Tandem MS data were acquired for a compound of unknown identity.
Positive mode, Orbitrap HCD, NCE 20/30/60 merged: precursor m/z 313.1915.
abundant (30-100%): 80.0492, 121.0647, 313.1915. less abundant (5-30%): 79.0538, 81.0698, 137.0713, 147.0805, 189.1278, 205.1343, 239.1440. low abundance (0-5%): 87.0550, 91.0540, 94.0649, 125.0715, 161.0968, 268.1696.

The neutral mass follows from [M+H]+ as 313.1915 - 1.0073 = 312.1842 Da.
Within 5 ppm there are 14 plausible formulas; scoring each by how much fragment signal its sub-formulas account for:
C19H24N2O2 +1.4 ppm, 98%
C16H25FN2O3 -2.2 ppm, 97%
C14H25ClN6 +4.2 ppm, 64%
The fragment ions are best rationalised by C19H24N2O2 (delta +1.4 ppm, RDBE 9).
Proposed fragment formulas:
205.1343 C12H17N2O+, loss of C7H8O
137.0713 C7H9N2O+, loss of C12H16O
121.0647 C8H9O+, loss of C11H16N2O
81.0698 C6H9+, loss of C13H16N2O2
80.0492 C5H6N+, loss of C14H19NO2
The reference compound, COc1ccc(C2CCCCN(C(=O)Cn3cccc3)C2)cc1, has the formula C19H24N2O2.
